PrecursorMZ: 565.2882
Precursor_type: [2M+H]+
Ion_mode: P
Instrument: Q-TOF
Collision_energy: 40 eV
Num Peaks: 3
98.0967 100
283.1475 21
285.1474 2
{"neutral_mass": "282.1402", "formula": "C14H22N2O2S", "precursor_ion": "C28H45N4O4S2+", "fragments": "283.1475 C14H23N2O2S+, 98.0967 C6H12N+", "smiles": "c1(S(=O)(=O)CC)ccc(NC2CCCNC2C)cc1"}
